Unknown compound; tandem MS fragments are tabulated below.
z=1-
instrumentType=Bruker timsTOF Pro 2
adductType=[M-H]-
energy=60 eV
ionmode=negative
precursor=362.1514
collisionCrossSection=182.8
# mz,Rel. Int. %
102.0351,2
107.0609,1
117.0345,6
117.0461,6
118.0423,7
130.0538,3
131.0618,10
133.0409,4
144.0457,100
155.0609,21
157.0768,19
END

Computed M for [M-H]-: 362.1514 + 1.0073 = 363.1587
Elemental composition C21H21N3O3 (+1.1 ppm, RDBE 13), picked from 70 formulas within 10 ppm.
Fragments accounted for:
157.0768 C10H9N2-, loss of C11H11NO3
155.0609 C10H7N2-, loss of C11H13NO3
144.0457 C9H6NO-, loss of C12H14N2O2
133.0409 C7H5N2O-, loss of C14H15NO2
131.0618 C8H7N2-, loss of C13H13NO3
117.0461 C7H5N2-, loss of C14H15NO3
117.0345 C8H5O-, loss of C13H15N3O2
Here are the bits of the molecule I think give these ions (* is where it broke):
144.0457 *c1c[nH]c2ccc(OC)cc12
Final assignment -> 2-(5-methoxy-1H-indol-3-yl)-N-[2-(2-oxopyrrolidin-1-yl)phenyl]acetamide, C21H21N3O3, COc1ccc2[nH]cc(CC(=O)Nc3ccccc3N3CCCC3=O)c2c1
